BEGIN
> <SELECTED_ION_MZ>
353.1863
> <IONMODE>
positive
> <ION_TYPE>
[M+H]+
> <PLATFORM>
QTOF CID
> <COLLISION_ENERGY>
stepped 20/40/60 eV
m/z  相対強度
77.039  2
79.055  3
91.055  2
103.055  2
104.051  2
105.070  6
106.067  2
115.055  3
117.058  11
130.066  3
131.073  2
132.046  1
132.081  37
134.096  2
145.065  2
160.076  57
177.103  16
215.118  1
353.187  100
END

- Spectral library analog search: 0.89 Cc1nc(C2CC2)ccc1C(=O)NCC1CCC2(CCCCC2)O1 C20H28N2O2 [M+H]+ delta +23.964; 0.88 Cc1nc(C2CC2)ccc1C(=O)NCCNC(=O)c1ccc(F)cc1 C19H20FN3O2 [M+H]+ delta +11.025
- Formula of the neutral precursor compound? C21H24N2O3
- Peak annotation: 177.103 C10H13N2O+, 160.076 C10H10NO+, 132.081 C9H10N+
- Which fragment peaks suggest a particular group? 77.039 = phenyl
- Structure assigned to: 6-cyclopropyl-N-[3-(methoxymethyl)-3,4-dihydro-2H-1-benzopyran-3-yl]-2-methylpyridine-3-carboxamide
- SMILES: COCC1(NC(=O)c2ccc(C3CC3)nc2C)COc2ccccc2C1
